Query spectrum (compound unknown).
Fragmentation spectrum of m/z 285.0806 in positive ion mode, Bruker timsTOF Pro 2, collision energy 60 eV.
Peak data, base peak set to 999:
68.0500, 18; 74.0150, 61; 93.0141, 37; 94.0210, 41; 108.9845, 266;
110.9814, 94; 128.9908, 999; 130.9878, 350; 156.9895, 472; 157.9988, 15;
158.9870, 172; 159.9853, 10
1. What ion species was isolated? [M+H]+
2. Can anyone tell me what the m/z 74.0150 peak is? C6H2+
3. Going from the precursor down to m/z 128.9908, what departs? C7H12N2O2
4. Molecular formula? C13H14ClFN2O2
5. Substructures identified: amide, secondary amine, benzene ring, morpholine, pyrrolidine, aryl fluoride, aryl chloride
6. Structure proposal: O=C(c1cccc(F)c1Cl)N1CCOC2CNCC21
7. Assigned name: (4aR,7aS)-4-(2-chloro-3-fluorobenzoyl)-octahydropyrrolo[3,4-b][1,4]oxazine
